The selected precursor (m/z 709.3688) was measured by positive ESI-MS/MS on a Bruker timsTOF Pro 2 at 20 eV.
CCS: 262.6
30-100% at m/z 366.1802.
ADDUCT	[2M+Na]+
FORMULA	C19H25N3O3
